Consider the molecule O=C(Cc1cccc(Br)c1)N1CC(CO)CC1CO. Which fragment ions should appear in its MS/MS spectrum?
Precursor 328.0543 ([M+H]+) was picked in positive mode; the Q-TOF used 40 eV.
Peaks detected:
above 30% of base peak: 114.092 [C6H12NO+], 132.103 [C6H14NO2+], 168.965 [C7H6Br+]. 5-30%: 96.082 [C6H10N+], 310.044 [C14H17BrNO2+]. below 5%: 80.050 [C5H6N+], 89.039 [C7H5+], 90.047 [C7H6+], 94.065 [C6H8N+].
